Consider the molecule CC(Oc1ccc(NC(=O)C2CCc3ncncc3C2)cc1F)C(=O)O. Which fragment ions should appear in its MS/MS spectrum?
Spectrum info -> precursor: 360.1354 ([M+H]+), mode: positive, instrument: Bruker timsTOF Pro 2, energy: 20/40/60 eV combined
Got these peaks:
```text
106.0657/4
119.0609/6 C7H7N2+
127.0437/22 C6H6FNO+
131.0612/6
133.0768/57
161.0717/8
287.1066/8
288.1143/12 C15H15FN3O2+
360.1361/100 C18H19FN3O4+
```
